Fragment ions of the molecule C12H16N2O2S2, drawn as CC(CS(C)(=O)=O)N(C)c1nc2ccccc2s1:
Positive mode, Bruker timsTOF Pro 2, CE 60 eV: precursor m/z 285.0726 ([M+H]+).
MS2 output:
strong (>30%): 108.003 109.011 135.014 136.022 150.025 163.034
medium (5-30%): 80.049 81.001 91.042 96.003 123.014 124.021 138.018 149.030 150.038 152.020 165.049 175.033
weak (<5%): 162.037 191.064
